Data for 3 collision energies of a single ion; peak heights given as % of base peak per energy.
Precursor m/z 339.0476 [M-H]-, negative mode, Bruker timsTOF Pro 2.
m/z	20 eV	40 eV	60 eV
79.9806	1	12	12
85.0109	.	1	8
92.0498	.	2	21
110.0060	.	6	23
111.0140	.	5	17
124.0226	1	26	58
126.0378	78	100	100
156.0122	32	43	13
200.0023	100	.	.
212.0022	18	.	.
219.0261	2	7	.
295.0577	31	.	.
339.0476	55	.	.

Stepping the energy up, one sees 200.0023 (C7H6NO4S-) lose its lead to 126.0378 (C6H8NS-).
Identify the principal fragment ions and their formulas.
295.0577 C13H15N2O2S2-; 212.0022 C8H6NO4S-; 200.0023 C7H6NO4S-; 156.0122 C6H6NO2S-; 126.0378 C6H8NS-; 124.0226 C6H6NS-; 110.0060 C5H4NS-; 79.9806 H2NO2S-
Deduce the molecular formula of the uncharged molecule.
C14H16N2O4S2
Proposed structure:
N(CCc1ncc(CC)s1)S(=O)(=O)c1cccc(C(=O)O)c1
Identified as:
3-{[2-(5-ethyl-1,3-thiazol-2-yl)ethyl]sulfamoyl}benzoic acid
